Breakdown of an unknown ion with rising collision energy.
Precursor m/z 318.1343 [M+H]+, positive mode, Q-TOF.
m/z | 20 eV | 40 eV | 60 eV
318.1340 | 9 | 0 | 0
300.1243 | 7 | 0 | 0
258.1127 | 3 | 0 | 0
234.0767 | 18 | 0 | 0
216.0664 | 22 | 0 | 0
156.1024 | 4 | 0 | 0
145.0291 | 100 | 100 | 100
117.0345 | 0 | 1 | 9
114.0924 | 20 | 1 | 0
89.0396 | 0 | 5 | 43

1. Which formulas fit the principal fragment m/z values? 234.0767 C12H12NO4+, 216.0664 C12H10NO3+, 145.0291 C9H5O2+, 114.0924 C6H12NO+, 89.0396 C7H5+
2. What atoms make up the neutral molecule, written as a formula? C17H19NO5
3. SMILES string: O=C(O)CCN(C(=O)c1coc2ccccc12)C1CCOCC1
